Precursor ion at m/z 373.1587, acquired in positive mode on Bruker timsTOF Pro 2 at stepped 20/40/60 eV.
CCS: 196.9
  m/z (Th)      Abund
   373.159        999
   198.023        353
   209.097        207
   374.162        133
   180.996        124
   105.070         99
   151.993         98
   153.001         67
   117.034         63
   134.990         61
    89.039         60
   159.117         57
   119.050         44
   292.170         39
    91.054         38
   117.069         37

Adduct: [M+H]+
Neutral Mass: 372.1508
Candidate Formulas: C17H25FN2O4S (-1.3 ppm), C20H24N2O3S (+1.8 ppm), C11H29N6O2PS2 (-4.5 ppm), C14H25N6O2PS (+4.5 ppm), C13H24F3N4O3P (-6.4 ppm); 96 CHNOPSFCl formulas within 10 ppm
Formula: C20H24N2O3S
Precursor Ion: C20H25N2O3S+
Smiles: Cc1ccc(C2CC(C)N(C(=O)c3cc(C)ccc3S(N)(=O)=O)C2)cc1
Name: 4-methyl-2-[2-methyl-4-(4-methylphenyl)pyrrolidine-1-carbonyl]benzene-1-sulfonamide
